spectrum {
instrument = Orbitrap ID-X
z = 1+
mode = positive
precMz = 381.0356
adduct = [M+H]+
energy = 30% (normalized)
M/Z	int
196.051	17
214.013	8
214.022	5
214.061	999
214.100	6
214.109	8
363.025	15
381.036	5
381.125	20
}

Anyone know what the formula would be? C18H13BrN4O
Give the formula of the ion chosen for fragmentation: C18H14BrN4O+
Structure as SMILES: Cc1cc(NC(=O)c2cn(-c3ccc(C#N)cc3)cn2)ccc1Br
